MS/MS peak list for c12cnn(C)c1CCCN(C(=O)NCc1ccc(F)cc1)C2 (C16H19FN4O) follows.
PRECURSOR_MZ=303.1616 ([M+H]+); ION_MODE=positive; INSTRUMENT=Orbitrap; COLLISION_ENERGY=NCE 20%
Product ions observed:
strong (>30%): 303.1617 152.1182
medium (5-30%): 109.0760 178.0975
